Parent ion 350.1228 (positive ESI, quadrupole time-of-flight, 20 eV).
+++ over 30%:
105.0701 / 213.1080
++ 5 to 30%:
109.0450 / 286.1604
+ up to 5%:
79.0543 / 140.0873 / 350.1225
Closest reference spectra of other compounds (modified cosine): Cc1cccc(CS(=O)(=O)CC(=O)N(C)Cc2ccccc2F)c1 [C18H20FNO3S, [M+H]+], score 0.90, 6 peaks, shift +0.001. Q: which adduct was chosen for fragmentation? [M+H]+. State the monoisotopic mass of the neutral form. 349.1148. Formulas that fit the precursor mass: C18H20FNO3S (+2.1 ppm), C12H22F3NO5S (-4.5 ppm), C16H17F2N5S (-5.0 ppm), C12H21FN5O2PS (+5.0 ppm), C10H25ClFN5OS2 (-5.1 ppm); 80 CHNOPSFCl formulas within 10 ppm. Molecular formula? C18H20FNO3S. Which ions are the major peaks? 109.0450 C7H6F+; 105.0701 C8H9+. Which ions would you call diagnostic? 109.0450 = fluorobenzyl. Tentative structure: Cc1ccccc1CS(=O)(=O)CC(=O)N(C)Cc1ccccc1F.
